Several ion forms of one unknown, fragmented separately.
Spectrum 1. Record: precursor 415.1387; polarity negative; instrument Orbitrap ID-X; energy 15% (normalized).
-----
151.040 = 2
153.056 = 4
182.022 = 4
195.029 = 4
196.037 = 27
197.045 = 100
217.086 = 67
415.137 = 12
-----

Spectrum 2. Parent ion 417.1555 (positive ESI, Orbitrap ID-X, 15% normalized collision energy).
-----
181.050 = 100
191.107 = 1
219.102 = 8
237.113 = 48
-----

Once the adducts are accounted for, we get 416.1460 from 415.1387 as [M-H]-, 416.1482 from 417.1555 as [M+H]+.
Based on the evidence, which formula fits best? C22H24O8. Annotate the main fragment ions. from the [M-H]- precursor, 217.086 C13H13O3-, 197.045 C9H9O5-, 196.037 C9H8O5-, 182.022 C8H6O5-, 153.056 C8H9O3-. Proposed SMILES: CC=CC1=CC2=C(CO1)C(=O)C(C)(O)C(OC(=O)c1c(O)cc(OC)c(O)c1C)C2.
